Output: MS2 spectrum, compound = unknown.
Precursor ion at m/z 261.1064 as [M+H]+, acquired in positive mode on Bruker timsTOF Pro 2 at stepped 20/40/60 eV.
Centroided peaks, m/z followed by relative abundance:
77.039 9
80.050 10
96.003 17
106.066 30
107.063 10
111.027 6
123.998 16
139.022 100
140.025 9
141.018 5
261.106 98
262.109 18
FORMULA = C14H16N2OS
GROUPS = amide, pyridine, thiophene
SMILES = CCc1ccc(C(=O)NC(C)c2cccnc2)s1
